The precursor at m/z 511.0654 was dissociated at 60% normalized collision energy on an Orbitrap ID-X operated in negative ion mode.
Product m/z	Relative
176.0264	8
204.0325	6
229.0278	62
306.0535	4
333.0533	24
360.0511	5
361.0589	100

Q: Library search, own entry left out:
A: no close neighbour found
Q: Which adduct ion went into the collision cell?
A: [M-H]-
Q: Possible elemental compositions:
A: C24H16Cl2F2N6O (-0.8 ppm), C22H9FN10O5 (-2.9 ppm), C24H21ClN4O3S2 (-3.3 ppm); 330 CHNOPSFCl formulas within 5 ppm
Q: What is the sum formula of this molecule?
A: C24H16Cl2F2N6O
Q: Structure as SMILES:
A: CC1=C(C(=O)Nc2cc3cn[nH]c3cc2F)C(c2ccc(Cl)cc2F)N=C(c2ccnc(Cl)c2)N1
